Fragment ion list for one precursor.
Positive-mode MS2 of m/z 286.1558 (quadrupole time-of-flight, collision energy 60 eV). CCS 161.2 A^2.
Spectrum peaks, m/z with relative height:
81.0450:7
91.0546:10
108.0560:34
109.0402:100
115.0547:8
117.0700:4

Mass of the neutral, [M+H]+ basis: 286.1558 - 1.0073 = 285.1485 Da
formula_candidates=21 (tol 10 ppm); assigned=C16H19N3O2; error=+2.8 ppm; rdbe=9
Observed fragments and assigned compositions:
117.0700 C9H9+, loss of C7H11N3O2
115.0547 C9H7+, loss of C7H13N3O2
109.0402 C5H5N2O+, loss of C11H15NO
108.0560 C5H6N3+, loss of C11H14O2
91.0546 C7H7+, loss of C9H13N3O2; benzyl/tropylium
81.0450 C4H5N2+, loss of C12H15NO2
Everything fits c1ccccc1CC1COCCN1C(=O)c1n[nH]cc1C, a C16H19N3O2 molecule.
